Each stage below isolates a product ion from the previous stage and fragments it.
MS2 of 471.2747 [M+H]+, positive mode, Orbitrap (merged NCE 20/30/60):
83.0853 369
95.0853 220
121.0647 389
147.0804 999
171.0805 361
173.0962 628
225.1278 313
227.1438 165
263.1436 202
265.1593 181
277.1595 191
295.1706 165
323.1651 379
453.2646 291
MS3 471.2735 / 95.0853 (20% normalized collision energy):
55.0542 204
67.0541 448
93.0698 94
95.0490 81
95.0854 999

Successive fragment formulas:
C28H39O6+, minus C21H28O6 gives C7H11+
Assigned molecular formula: C28H38O6. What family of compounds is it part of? Hydroxysteroids. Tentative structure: CC12C=CC(=O)C=C1CCC1C2C(O)CC2(C)C1CC1OC(C3CCCCC3)OC12C(=O)CO. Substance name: Desisobutyrylciclesonide.
